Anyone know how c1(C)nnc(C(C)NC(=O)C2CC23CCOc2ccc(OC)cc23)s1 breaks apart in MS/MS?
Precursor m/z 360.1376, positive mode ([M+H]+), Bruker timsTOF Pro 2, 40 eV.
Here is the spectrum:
big peaks [> 30 %]: [101.017, 189.091, 217.086, 174.068, 175.075, 161.060]
mid-size peaks [5–30 %]: [161.096, 129.070, 144.059, 157.065, 147.081, 202.062, 168.058, 124.052, 158.072, 147.044, 199.076, 148.052, 184.052, 146.073]
CCS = 174.3
